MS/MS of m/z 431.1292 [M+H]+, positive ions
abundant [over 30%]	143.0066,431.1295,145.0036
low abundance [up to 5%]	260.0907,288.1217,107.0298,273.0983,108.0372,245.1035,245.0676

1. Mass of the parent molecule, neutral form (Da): 430.1208
2. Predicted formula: C21H20ClFN4O3
3. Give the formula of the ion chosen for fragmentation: C21H21ClFN4O3+
4. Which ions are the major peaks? 273.0983 C13H13N4O3+; 260.0907 C12H12N4O3+; 143.0066 C7H5ClF+; 107.0298 C7H4F+
5. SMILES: c1c(F)ccc(Cn2c(=O)n3nc(CCC)nc3c3cc(OC)c(OC)cc32)c1Cl
6. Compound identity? 6-[(2-chloro-4-fluorophenyl)methyl]-8,9-dimethoxy-2-propyl-5H,6H-[1,2,4]triazolo[1,5-c]quinazolin-5-one
7. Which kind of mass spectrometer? Bruker timsTOF Pro 2
8. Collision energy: 20/40/60 eV combined
9. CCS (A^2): 201.4
